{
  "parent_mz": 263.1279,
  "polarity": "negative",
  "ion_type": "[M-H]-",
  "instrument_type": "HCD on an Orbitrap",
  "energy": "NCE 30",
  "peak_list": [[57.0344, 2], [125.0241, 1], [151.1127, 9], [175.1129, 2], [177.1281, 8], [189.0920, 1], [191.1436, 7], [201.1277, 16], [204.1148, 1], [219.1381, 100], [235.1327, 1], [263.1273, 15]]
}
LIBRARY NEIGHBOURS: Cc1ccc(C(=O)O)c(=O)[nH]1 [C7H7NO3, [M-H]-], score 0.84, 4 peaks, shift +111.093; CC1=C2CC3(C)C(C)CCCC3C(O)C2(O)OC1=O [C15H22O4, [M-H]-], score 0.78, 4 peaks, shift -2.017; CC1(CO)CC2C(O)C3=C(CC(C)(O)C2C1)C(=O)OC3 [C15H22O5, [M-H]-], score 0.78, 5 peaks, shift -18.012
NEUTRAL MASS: 264.1362
CANDIDATE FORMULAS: C9H21N4O3P (+0.2 ppm), C10H21ClN4O2 (-0.5 ppm), C16H21FS (+1.4 ppm), C8H17FN6O3 (+2.1 ppm), C15H20O4 (-3.7 ppm); 6 CHNOPSFCl formulas within 5 ppm
FORMULA: C15H20O4
FRAGMENTS: 219.1381 C14H19O2-; 201.1277 C14H17O-; 191.1436 C13H19O-; 177.1281 C12H17O-
CLASS: Terpene lactones
NP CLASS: Terpenoids > Sesquiterpenoids
SMILES: C1C2=C(C)C(=O)OC2CC2(C)OC2CCC2(C)OC12
REPORTED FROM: Vepris unifoliolata, Smyrnium olusatrum
